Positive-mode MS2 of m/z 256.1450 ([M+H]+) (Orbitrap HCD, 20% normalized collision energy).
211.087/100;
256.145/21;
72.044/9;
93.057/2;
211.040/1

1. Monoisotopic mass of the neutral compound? 255.1372
2. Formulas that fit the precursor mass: C15H17N3O (+2.2 ppm), C12H18FN3O2 (-2.3 ppm), C7H21N5O3S (+4.8 ppm), C14H22ClNO (-5.0 ppm); 6 CHNOPSFCl formulas within 5 ppm
3. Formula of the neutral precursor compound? C15H17N3O
4. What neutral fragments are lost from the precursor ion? C2H7N (dimethylamine or ethylamine) to 211.087
5. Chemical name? N,N-dimethyl-4-{[(pyridin-4-yl)methyl]amino}benzamide
6. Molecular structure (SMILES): CN(C)C(=O)c1ccc(NCc2ccncc2)cc1
